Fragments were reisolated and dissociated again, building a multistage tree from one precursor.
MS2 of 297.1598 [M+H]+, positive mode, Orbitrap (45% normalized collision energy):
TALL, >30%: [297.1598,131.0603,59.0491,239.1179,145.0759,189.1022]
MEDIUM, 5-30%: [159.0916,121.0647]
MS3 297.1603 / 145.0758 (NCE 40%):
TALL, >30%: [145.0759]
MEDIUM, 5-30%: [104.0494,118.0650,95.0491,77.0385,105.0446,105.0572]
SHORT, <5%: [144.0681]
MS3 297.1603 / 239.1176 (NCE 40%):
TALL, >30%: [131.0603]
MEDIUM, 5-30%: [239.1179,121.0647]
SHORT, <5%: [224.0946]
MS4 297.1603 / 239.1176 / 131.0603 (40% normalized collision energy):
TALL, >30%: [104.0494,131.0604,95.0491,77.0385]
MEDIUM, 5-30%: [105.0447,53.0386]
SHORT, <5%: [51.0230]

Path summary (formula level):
C18H21N2O2+, minus C9H12O2 gives C9H9N2+
C18H21N2O2+, minus C3H6O gives C15H15N2O+, minus C7H8O gives C8H7N2+
Question: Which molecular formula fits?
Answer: C18H20N2O2
Question: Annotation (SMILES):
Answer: COCCn1c(Cc2ccc(OC)cc2)nc2ccccc21
